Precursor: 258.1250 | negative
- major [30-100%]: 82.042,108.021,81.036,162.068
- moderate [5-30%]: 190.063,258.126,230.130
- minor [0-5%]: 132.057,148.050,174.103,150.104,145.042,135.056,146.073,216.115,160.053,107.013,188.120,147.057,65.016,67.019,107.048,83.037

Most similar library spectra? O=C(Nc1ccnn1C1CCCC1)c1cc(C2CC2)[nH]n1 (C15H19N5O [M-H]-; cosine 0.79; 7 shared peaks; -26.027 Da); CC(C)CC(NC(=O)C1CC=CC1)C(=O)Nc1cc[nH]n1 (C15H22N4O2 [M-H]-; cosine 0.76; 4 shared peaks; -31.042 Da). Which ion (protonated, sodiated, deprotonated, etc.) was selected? [M-H]-. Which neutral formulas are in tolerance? C14H17N3O2 (+0.8 ppm), C7H17N9S (-1.9 ppm), C9H18ClN7 (+4.1 ppm), C13H22ClNO2 (-6.3 ppm); 12 CHNOPSFCl formulas within 10 ppm. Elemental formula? C14H17N3O2. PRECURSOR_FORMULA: C14H16N3O2-. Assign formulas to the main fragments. 108.021 C4H2N3O-, 82.042 C3H4N3-, 81.036 C5H5O-. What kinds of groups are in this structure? amide, furan, pyrazole. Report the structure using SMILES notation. Cc1occc1C(=O)Nc1ccnn1C1CCCC1. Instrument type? Bruker timsTOF Pro 2. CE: 40 eV. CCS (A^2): 163.4.
